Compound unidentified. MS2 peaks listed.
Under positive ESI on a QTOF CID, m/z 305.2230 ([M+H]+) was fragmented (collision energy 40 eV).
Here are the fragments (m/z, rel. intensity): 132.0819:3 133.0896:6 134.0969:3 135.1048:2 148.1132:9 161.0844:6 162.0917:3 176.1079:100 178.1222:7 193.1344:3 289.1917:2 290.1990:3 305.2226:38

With [M+H]+ as the ion type, we get M = 305.2230 - 1.0073 = 304.2157.
Note: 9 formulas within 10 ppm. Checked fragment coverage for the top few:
C11H28N8S -0.1 ppm, 5%
C18H28N2O2 +2.1 ppm, 100%
C13H29ClN6 +4.9 ppm, 79%
C11H25FN8O +7.2 ppm, 19%
C13H26F2N6 -9.8 ppm, 6%
C18H28N2O2 is favoured by the fragmentation data (+2.1 ppm; RDBE 6).
Formulas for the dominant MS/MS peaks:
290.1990 C17H26N2O2+, loss of a methyl radical (CH3)
178.1222 C11H16NO+, loss of C7H13NO
176.1079 C11H14NO+, loss of C7H15NO
161.0844 C10H11NO+, loss of C8H18NO
148.1132 C10H14N+, loss of C8H15NO2
134.0969 C9H12N+, loss of C9H17NO2
133.0896 C9H11N+, loss of C9H18NO2
Here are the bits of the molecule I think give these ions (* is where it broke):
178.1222 *C(=O)c1ccc(C(C)C)nc1CC
176.1079 *C(=O)c1ccc(C(C)C)nc1CC
148.1132 *c1ccc(C(C)C)nc1CC
Output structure C(=O)(NCC1(C)CCOCC1)c1ccc(C(C)C)nc1CC, formula C18H28N2O2.
